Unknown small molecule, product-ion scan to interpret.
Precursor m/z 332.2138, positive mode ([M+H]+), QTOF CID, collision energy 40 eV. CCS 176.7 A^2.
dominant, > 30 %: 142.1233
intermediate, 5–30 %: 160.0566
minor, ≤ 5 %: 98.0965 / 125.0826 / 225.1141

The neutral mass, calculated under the [M+H]+ assumption, is 332.2138 - 1.0073 = 331.2065 Da.
Candidate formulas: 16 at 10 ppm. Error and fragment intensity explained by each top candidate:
C19H26FN3O +1.6 ppm, 100%
C9H24F3N9O +2.8 ppm, 95%
C11H25N9O3 -4.6 ppm, 100%
C12H23F2N9 +6.3 ppm, 87%
C14H29N5O2S +7.0 ppm, 99%
Fragment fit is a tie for C19H26FN3O and C11H25N9O3. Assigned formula C19H26FN3O (+1.6 ppm, RDBE 8).
Reading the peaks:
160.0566 C10H7FN+, loss of C9H20N2O
142.1233 C8H16NO+, loss of C11H11FN2
125.0826 C7H11NO+, loss of C12H16FN2
98.0965 C6H12N+, loss of C13H15FN2O
Substructure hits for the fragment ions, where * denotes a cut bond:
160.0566 *Cc1ccc(F)c2cccnc12
142.1233 *CC1CCN(CCO)CC1
Formula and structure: C19H26FN3O; c1(F)ccc(CN(C)CC2CCN(CCO)CC2)c2ncccc12
